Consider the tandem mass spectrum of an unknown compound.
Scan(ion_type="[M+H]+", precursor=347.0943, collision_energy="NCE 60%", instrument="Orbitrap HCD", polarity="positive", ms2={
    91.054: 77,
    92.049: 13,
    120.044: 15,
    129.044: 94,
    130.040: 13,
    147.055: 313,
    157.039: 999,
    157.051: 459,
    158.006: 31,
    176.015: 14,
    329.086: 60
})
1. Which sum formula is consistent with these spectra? C19H14N4OS
2. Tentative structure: Cc1nc(-c2ccccc2NC(=O)c2ccc3nccnc3c2)cs1
